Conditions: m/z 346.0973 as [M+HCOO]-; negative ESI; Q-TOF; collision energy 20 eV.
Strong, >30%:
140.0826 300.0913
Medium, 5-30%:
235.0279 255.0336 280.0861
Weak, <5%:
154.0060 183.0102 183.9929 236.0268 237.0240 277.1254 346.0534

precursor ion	C14H18ClFN3O4-
formula	C13H17ClFN3O2
smiles	CC(NC(=O)NCc1ccc(Cl)cc1F)C(=O)N(C)C
